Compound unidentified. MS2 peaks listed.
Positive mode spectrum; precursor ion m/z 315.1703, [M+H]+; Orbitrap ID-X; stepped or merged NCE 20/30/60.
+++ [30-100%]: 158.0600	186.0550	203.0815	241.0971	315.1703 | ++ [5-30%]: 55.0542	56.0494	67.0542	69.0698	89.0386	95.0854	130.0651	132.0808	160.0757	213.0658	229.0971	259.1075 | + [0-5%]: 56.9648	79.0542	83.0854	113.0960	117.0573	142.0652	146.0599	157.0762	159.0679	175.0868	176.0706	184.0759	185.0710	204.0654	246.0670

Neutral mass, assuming [M+H]+: 315.1703 - 1.0073 = 314.1630 Da.
Note: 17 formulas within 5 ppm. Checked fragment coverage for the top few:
C18H22N2O3 -0.1 ppm, 99%
C9H24FN6O3P -0.4 ppm, 84%
C10H24ClFN6O2 -1.0 ppm, 54%
C8H20F2N8O3 +1.2 ppm, 90%
Fragment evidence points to C18H22N2O3; deviation -0.1 ppm, 9 rings plus double bonds.
Which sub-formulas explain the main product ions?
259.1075 C14H15N2O3+, loss of C4H8
241.0971 C14H13N2O2+, loss of C4H10O
213.0658 C12H9N2O2+, loss of C6H14O
203.0815 C11H11N2O2+, loss of C7H12O
186.0550 C11H8NO2+, loss of C7H15NO
160.0757 C10H10NO+, loss of C8H13NO2
158.0600 C10H8NO+, loss of C8H15NO2
130.0651 C9H8N+, loss of C9H15NO3
95.0854 C7H11+, loss of C11H12N2O3
Annotated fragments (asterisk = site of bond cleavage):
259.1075 *OCCC(*)NC(=O)c1cc(=O)n(C)c2ccccc12
213.0658 *C(*)NC(=O)c1cc(=O)n(C)c2ccccc12
203.0815 *NC(=O)c1cc(=O)n(C)c2ccccc12
186.0550 *C(=O)c1cc(=O)n(C)c2ccccc12
Conclusion: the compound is Cn1c(=O)cc(C(=O)NC2CCOC(C)(C)C2)c2ccccc21, formula C18H22N2O3.
